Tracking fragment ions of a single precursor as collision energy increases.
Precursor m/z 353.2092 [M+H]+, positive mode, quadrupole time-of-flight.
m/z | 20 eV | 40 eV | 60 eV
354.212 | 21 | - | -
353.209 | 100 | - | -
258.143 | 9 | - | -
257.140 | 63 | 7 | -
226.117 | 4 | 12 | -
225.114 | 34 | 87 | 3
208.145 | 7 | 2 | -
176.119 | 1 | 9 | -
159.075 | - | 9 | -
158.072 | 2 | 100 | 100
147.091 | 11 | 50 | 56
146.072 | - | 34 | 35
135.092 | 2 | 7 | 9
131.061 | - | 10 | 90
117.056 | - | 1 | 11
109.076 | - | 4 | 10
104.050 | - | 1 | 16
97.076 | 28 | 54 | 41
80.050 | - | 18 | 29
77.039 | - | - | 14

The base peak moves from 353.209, C19H25N6O+, at the lowest energy to 158.072, C9H8N3+, at the highest.
- Assign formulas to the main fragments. 257.140 C14H17N4O+, 225.114 C13H13N4+, 158.072 C9H8N3+, 147.091 C9H11N2+, 146.072 C8H8N3+, 131.061 C8H7N2+, 117.056 C8H7N+, 104.050 C7H6N+
- Molecular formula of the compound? C19H24N6O
- Structure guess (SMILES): COC1CC(c2nc(C)c(C)[nH]2)N(Cc2ncnn2-c2ccccc2)C1
- Common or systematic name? 5-{[(2S,4R)-2-(4,5-dimethyl-1H-imidazol-2-yl)-4-methoxypyrrolidin-1-yl]methyl}-1-phenyl-1H-1,2,4-triazole
